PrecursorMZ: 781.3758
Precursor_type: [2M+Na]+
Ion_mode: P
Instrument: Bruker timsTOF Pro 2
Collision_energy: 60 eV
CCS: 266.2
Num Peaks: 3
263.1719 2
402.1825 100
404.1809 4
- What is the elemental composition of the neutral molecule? C19H29N3O3S
- Formula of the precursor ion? C38H58N6NaO6S2+
